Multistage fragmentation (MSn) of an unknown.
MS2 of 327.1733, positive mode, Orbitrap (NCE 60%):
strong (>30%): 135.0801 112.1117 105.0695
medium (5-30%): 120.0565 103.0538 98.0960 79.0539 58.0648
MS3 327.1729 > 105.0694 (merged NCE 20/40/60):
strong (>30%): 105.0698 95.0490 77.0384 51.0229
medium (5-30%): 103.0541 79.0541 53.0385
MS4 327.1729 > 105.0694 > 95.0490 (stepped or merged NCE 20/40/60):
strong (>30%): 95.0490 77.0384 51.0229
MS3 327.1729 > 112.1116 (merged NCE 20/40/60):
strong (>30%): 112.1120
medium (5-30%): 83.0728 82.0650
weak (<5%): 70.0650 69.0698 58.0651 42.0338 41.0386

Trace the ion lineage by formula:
C16H27N2O3S+ -(C8H18N2O3S)-> C8H9+
C16H27N2O3S+ -(C9H13NO3S)-> C7H14N+
Which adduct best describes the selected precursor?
[M+H]+
Molecular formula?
C16H26N2O3S
Predicted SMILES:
COc1ccc(CCS(=O)(=O)NCC2CCN(C)CC2)cc1
